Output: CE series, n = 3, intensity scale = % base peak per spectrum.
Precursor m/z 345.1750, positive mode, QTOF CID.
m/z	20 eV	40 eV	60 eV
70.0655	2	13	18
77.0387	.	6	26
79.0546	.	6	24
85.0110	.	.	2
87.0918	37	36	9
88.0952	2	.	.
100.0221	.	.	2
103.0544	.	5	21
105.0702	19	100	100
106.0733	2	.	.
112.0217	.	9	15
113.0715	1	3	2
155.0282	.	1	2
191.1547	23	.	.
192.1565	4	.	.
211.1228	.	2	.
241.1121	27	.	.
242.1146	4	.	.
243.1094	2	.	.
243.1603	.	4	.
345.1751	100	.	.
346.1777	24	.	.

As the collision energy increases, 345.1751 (C18H25N4OS+) gives way to 105.0702 (C8H9+) as the dominant ion.
1. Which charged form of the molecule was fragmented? [M+H]+
2. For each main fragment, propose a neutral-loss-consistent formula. 241.1121 C10H17N4OS+, 191.1547 C12H19N2+, 112.0217 C5H6NS+, 105.0702 C8H9+, 103.0544 C8H7+, 87.0918 C4H11N2+, 79.0546 C6H7+, 77.0387 C6H5+
3. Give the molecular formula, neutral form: C18H24N4OS
4. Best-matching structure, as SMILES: Cc1ncsc1CNC(=O)NC1CCN(C(C)c2ccccc2)C1
